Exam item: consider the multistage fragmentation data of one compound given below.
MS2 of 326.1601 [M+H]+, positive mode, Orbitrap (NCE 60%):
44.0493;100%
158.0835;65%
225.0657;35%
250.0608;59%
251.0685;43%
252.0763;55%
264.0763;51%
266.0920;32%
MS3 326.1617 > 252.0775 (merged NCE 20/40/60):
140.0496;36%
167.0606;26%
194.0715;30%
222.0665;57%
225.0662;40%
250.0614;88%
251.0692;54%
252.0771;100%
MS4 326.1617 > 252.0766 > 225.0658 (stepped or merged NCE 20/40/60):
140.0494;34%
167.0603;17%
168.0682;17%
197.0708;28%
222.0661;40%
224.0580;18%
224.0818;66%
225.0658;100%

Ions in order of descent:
C17H20N5O2+ -(C3H10N2)-> C14H10N3O2+ -(CHN)-> C13H9N2O2+
Suggest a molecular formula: C17H19N5O2
Propose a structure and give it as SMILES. NCCNc1ccc(NCCN)c2c1C(=O)c1ccncc1C2=O
Proposed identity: Pixantrone
